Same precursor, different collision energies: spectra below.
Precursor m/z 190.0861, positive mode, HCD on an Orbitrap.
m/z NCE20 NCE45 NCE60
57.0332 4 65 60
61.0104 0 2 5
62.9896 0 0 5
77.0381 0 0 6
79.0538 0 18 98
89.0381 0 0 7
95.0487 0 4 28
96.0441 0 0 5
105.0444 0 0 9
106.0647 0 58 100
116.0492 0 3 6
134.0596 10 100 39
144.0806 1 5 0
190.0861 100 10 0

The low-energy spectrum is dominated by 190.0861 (C11H12NO2+), the high-energy spectrum by 106.0647 (C7H8N+).
Adduct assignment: [M+H-H2O]+
Major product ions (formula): 134.0596 C8H8NO+, 106.0647 C7H8N+, 95.0487 C6H7O+, 79.0538 C6H7+, 57.0332 C3H5O+
MolecularFormula: C11H13NO3
Best-matching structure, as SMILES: CCC(=O)Nc1c(C)cccc1C(=O)O
